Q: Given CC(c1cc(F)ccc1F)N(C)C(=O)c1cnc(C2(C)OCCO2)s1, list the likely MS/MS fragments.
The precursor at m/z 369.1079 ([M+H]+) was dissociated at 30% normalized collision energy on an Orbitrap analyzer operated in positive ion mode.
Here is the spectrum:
>30%: m/z 87.0437 [C4H7O2+]
5-30%: m/z 141.0507 [C8H7F2+]; 143.0270 [C5H7N2OS+]; 229.0640 [C9H13N2O3S+]; 283.0712 [C13H13F2N2OS+]
<5%: m/z 43.0177 [C2H3O+]; 169.0428 [C7H9N2OS+]
